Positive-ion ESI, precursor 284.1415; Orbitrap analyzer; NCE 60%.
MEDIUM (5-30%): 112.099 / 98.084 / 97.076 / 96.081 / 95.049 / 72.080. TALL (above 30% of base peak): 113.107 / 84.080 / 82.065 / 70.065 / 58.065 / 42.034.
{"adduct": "[M+H]+", "formula": "C13H21N3O2S", "smiles": "C1CN(C)C(CNS(=O)(=O)c2ccccc2)CN1C"}
